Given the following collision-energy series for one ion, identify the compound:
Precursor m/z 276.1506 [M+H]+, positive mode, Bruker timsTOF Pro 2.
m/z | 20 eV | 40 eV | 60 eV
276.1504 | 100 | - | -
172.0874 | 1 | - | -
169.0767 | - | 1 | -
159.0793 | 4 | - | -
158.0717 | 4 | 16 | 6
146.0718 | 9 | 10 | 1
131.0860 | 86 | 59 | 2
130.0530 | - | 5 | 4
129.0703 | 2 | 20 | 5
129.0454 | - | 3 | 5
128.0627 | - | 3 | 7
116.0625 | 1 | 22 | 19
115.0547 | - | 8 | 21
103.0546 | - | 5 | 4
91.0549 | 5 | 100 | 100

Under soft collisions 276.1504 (C18H18N3+) leads; under hard collisions 91.0549 (C7H7+) leads.
1. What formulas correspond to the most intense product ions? 158.0717 C9H8N3+; 146.0718 C8H8N3+; 131.0860 C10H11+; 129.0703 C10H9+; 116.0625 C9H8+; 115.0547 C9H7+; 91.0549 C7H7+
2. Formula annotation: C18H17N3
3. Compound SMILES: c1ccc(C(Nc2ncnc3ccccc23)C2CC2)cc1
4. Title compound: N-[cyclopropyl(phenyl)methyl]quinazolin-4-amine
